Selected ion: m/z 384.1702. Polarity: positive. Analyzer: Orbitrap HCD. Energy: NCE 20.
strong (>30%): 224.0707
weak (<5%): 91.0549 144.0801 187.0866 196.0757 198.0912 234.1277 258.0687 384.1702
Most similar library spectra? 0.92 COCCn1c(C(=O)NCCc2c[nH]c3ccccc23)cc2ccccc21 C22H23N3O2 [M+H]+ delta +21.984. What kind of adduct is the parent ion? [M+H]+. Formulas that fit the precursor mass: C16H31ClFN3S2 (-0.7 ppm), C24H21N3O2 (-1.2 ppm), C16H23ClFN7O (-1.9 ppm), C18H32Cl2FNS (+3.3 ppm), C12H24F2N7O3P (-4.5 ppm); 41 CHNOPSFCl formulas within 5 ppm. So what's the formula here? C24H21N3O2. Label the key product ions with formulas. 224.0707 C14H10NO2+, 198.0912 C13H12NO+, 187.0866 C11H11N2O+. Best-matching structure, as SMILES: O=C(NCCc1c[nH]c2ccccc12)c1cc2occc2n1Cc1ccccc1.
